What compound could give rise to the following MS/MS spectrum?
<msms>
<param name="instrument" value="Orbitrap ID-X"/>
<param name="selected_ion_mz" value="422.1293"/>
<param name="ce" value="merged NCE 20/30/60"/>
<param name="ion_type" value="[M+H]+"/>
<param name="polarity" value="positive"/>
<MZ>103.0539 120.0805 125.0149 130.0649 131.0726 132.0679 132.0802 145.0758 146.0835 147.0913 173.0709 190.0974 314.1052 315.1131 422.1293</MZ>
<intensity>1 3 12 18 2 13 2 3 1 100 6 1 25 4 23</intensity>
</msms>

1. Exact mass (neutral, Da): 421.1227
2. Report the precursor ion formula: C20H25ClN3O3S+
3. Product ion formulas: 314.1052 C17H17ClN3O+; 147.0913 C9H11N2+; 130.0649 C9H8N+
4. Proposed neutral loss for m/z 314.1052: C3H8O2S
5. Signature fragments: 125.0149 = chlorobenzyl
6. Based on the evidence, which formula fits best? C20H24ClN3O3S
7. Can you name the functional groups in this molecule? aniline nitrogen; sulfonamide; urea; benzene ring; aryl chloride
8. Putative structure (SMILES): CCCS(=O)(=O)N1CCCc2cc(NC(=O)NCc3ccc(Cl)cc3)ccc21
